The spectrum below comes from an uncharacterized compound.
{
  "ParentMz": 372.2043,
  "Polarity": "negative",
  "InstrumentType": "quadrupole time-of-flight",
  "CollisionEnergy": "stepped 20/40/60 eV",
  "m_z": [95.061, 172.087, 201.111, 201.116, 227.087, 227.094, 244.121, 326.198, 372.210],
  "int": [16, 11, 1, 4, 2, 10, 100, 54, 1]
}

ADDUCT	[M+HCOO]-
FORMULA	C18H25N5O
SMILES	C=CCC(CC)NC(=O)NCc1ccc(-n2nc(C)cc2C)nc1
